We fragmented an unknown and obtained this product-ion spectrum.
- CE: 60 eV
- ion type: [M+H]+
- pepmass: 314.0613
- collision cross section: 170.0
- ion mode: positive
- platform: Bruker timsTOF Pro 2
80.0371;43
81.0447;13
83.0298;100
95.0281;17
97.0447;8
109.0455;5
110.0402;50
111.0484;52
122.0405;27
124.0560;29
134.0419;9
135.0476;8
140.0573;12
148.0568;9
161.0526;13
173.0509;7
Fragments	140.0573 C6H8N2O2+, 110.0402 C6H5FN+, 109.0455 C7H6F+, 97.0447 C6H6F+, 81.0447 C4H5N2+, 80.0371 C4H4N2+
Diagnostic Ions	109.0455 = fluorobenzyl
Formula	C12H12FN3O4S
Groups	ester, methoxy, aniline nitrogen, sulfonamide, benzene ring, pyrazole, aryl fluoride
Smiles	COC(=O)Cn1cc(S(=O)(=O)Nc2ccc(F)cc2)cn1
Name	methyl 2-{4-[(4-fluorophenyl)sulfamoyl]-1H-pyrazol-1-yl}acetate
